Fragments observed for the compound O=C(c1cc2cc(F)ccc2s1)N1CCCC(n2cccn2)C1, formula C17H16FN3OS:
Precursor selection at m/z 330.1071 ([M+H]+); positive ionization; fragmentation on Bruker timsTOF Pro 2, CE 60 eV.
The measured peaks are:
107.030:73 151.002:79[C8H4FS+] 152.998:4 178.997:100[C9H4FOS+]
Ion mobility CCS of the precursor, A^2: 174.1
